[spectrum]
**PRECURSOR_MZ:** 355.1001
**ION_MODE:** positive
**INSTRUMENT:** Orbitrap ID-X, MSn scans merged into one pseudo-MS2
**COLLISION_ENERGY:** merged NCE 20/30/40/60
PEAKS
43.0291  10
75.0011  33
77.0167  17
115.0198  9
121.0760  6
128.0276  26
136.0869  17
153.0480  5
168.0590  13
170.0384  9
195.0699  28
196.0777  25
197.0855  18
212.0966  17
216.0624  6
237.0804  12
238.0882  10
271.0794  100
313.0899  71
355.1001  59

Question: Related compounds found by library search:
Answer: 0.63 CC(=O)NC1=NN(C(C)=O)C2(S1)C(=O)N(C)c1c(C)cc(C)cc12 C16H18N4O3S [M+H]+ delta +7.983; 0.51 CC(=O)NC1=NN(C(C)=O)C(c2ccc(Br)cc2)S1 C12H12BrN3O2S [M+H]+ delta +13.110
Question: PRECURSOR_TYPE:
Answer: [M+H]+
Question: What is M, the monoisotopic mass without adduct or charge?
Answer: 354.0933
Question: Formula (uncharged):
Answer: C13H18N6O2S2
Question: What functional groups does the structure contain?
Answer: amide
Question: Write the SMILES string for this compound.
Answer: CC(=O)Nc1nnc(CCCCCc2nnc(NC(C)=O)s2)s1
Question: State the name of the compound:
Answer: N-(5-{5-[5-(acetylamino)-1,3,4-thiadiazol-2-yl]pentyl}-1,3,4-thiadiazol-2-yl)acetamide
